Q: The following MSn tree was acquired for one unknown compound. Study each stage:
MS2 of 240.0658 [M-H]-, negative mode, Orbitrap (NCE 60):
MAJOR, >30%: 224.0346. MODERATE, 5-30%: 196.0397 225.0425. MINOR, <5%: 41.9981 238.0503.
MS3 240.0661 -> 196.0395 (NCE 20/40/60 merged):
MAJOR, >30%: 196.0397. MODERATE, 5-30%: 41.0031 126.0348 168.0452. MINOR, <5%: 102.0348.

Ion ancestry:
C14H10NO3- -(C2H4O)-> C12H6NO2-
formula: C14H11NO3
smiles: CC1(C)C(=O)NC2=C1C(=O)C(=O)c1ccccc12
